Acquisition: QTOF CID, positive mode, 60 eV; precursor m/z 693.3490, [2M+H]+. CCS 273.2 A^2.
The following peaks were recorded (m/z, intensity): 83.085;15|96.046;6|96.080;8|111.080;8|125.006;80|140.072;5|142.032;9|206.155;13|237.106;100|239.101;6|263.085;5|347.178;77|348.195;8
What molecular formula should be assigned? C19H26N2O2S
Annotation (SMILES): Cc1cc(C(=O)NC2CC3CN(C(=O)CC4CC4(C)C)CC32)cs1
